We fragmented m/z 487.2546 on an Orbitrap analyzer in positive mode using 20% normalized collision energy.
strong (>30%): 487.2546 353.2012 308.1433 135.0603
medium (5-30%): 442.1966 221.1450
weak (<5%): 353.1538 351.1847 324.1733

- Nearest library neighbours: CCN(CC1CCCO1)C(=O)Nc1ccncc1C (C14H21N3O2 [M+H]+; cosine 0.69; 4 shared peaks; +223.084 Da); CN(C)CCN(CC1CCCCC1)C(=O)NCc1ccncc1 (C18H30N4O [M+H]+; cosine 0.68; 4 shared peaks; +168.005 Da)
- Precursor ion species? [M+H]+
- Composition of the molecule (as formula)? C26H35FN4O2S
- Which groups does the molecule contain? tertiary amine; aniline nitrogen; sulfonamide; benzene ring; piperazine; pyrrolidine; aryl fluoride
- Putative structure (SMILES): Fc1cccc2c1C(N1CC(c3ccc(N4CCN(S(C)(=O)=O)CC4)cc3)C(N(C)C)C1)CC2
